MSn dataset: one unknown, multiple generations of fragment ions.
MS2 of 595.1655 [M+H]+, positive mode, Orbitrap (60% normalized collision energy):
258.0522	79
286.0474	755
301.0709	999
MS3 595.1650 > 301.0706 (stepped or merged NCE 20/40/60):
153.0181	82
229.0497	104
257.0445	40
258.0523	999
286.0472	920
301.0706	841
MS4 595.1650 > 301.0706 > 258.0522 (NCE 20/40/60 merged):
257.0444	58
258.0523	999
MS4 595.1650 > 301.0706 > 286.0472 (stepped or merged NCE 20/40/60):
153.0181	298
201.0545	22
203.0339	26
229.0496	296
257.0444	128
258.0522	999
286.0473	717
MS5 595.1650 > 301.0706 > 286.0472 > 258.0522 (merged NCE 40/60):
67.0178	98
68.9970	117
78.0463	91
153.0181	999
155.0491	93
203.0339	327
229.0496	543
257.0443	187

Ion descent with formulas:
C27H31O15+ -(C11H18O9)-> C16H13O6+ -(C2H3O)-> C14H10O5+
C27H31O15+ -(C11H18O9)-> C16H13O6+ -(CH3)-> C15H10O6+ -(CO)-> C14H10O5+
- What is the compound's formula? C27H30O15
- Identify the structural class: Flavonoids
- Natural-product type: Shikimates and Phenylpropanoids / Flavonoids
- Structure, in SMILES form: COc1cc(-c2cc(=O)c3c(O)cc(OC4OC(CO)C(O)C(O)C4OC4OCC(O)(CO)C4O)cc3o2)ccc1O
- Assigned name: 3'-Methoxyapiin
- Organisms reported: Apium graveolens
